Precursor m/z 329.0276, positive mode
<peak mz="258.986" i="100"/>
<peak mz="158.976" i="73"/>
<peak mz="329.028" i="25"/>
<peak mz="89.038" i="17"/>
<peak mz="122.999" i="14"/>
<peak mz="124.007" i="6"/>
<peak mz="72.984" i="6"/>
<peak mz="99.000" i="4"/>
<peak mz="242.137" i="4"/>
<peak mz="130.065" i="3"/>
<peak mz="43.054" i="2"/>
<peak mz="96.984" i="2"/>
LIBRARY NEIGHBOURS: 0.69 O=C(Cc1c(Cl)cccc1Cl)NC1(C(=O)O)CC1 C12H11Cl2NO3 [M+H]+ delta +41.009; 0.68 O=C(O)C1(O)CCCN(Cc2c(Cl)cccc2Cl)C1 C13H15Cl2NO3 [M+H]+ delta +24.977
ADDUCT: [M+H]+
FORMULA: C14H14Cl2N2OS
SMILES: CC(C)C(=O)Nc1ncc(Cc2cccc(Cl)c2Cl)s1
INSTRUMENT: Orbitrap ID-X, MSn scans merged into one pseudo-MS2
COLLISION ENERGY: NCE 20/30/40/60 merged
